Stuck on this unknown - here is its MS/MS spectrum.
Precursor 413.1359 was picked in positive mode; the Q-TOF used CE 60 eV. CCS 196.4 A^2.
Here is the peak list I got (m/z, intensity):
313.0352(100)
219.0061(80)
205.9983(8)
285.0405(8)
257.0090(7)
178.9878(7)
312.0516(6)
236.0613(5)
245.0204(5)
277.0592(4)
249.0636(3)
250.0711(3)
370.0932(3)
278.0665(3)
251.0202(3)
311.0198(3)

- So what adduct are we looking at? [M+H]+
- What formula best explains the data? C19H20ClF3N4O
- Please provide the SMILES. CN1CCN(C(=O)c2nn(-c3cc(C(F)(F)F)ccc3Cl)c3c2CCC3)CC1
- Name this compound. 1-{1-[2-chloro-5-(trifluoromethyl)phenyl]-1H,4H,5H,6H-cyclopenta[c]pyrazole-3-carbonyl}-4-methylpiperazine
